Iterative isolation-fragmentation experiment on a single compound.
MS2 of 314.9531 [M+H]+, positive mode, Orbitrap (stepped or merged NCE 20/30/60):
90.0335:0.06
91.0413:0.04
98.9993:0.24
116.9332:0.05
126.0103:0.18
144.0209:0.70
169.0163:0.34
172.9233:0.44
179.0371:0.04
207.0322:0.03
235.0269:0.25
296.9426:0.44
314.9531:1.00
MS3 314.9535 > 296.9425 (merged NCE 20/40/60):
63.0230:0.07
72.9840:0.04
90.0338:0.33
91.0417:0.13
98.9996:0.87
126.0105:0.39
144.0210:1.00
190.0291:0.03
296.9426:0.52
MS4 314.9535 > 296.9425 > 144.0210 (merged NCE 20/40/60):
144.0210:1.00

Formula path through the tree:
C11H9BrClN2O2+ -(H2O)-> C11H7BrClN2O+
Formula	C11H8BrClN2O2
Name	5-bromo-N-(5-chloro-6-methyl-2-pyridinyl)-2-furamide
Smiles	Cc1nc(NC(=O)c2ccc(Br)o2)ccc1Cl
